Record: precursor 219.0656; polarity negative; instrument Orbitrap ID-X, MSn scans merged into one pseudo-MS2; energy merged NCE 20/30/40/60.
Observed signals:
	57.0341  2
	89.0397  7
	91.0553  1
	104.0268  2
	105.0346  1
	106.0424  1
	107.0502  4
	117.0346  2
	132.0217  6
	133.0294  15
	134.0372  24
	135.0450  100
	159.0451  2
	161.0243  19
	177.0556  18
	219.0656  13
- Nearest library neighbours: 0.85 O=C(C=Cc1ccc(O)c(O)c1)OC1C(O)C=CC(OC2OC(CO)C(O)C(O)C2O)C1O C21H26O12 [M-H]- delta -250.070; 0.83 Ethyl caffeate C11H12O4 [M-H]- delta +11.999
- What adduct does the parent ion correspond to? [M-H]-
- Formula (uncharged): C12H12O4
- Biosynthetic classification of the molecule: Shikimates and Phenylpropanoids; Diarylheptanoids
- Connectivity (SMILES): CC(=O)C=C(O)C=Cc1ccc(O)c(O)c1
- Which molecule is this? hispolon
